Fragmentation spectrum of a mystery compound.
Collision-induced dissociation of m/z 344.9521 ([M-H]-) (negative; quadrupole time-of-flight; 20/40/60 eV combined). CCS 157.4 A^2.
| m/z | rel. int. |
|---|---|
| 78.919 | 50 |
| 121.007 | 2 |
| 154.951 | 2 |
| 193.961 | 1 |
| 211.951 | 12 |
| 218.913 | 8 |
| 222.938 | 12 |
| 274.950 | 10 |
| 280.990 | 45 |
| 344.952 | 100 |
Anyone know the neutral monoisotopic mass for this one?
345.9598
Give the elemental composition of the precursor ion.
C9H9BrF3N2O2S-
Give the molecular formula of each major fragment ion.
274.950 C8H8BrN2O2S-; 222.938 C7H3BrF3-; 218.913 C6H4BrO2S-; 78.919 Br-
Peak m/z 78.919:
Br-
What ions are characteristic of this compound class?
78.919 = bromide
Formula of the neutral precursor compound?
C9H10BrF3N2O2S
rdbe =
4
What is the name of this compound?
N-(2-aminoethyl)-4-bromo-2-(trifluoromethyl)benzene-1-sulfonamide
Can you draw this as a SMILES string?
NCCNS(=O)(=O)c1ccc(Br)cc1C(F)(F)F
